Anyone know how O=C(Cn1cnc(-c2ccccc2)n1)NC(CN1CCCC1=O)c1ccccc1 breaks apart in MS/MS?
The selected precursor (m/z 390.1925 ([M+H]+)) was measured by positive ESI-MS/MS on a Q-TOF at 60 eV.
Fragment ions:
BIG PEAKS (over 30%): 188.108; 170.097; 160.113; 132.082; 120.082; 105.071; 104.050; 103.055; 91.055. MID-SIZE PEAKS (5 to 30%): 146.073; 130.066; 115.055.
